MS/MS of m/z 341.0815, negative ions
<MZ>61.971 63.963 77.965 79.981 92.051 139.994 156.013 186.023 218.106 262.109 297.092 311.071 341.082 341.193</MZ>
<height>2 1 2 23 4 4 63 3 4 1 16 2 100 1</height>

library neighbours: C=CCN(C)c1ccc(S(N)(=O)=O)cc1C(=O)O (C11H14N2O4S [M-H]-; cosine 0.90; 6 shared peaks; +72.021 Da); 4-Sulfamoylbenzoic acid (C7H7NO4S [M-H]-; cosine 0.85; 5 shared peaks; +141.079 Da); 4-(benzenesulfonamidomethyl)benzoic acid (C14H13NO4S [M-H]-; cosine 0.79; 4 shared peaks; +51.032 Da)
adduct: [M-H]-
candidate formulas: C14H18N2O6S (+0.6 ppm), C8H17ClFN8O2P (+0.9 ppm), C10H17F3N6S2 (-6.0 ppm), C14H18F4O3S (-7.3 ppm); 103 CHNOPSFCl formulas within 10 ppm
formula: C14H18N2O6S
fragments: 297.092 C13H17N2O4S-; 156.013 C6H6NO2S-; 79.981 H2NO2S-
rdbe: 7
smiles: COc1ccc(S(N)(=O)=O)cc1C(=O)N1CCC(C)(C(=O)O)C1
instrument: Bruker timsTOF Pro 2
collision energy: 20/40/60 eV combined
ccs: 172.1
